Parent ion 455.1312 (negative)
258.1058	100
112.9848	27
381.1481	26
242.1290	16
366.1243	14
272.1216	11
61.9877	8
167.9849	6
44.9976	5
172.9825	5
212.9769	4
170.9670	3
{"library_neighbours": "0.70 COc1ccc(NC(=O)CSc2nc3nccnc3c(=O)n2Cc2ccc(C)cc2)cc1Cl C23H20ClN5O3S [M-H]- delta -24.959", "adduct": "[M-H]-", "candidate_formulas": "C23H25ClN4O2S (-0.4 ppm), C16H24F4N6OS2 (-1.0 ppm), C16H31ClF2O8S (-2.5 ppm), C12H28Cl2F2N8O2S (-3.6 ppm), C27H22FN2O2P (-4.0 ppm); 162 CHNOPSFCl formulas within 5 ppm", "formula": "C23H25ClN4O2S", "smiles": "COc1ccc(NC(=O)CSC2=NC3(CCN(C)CC3)N=C2c2ccccc2)cc1Cl", "instrument": "Orbitrap ID-X", "collision_energy": "NCE 30%"}
